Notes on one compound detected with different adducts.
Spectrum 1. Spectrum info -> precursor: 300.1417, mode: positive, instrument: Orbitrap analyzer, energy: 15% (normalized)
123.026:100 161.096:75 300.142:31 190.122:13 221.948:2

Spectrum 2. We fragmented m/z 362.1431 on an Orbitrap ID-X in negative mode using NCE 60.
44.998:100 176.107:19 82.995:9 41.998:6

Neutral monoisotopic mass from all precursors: 317.1450 from 300.1417 as [M+H-H2O]+, 317.1449 from 362.1431 as [M+HCOO]-.
formula: C18H23NO2S
fragments: from the [M+HCOO]- precursor, 176.107 C11H14NO-; 82.995 C4H3S-; 41.998 CNO-
smiles: CC(C)(C)c1ccc(C(=O)NCCC(O)c2cccs2)cc1
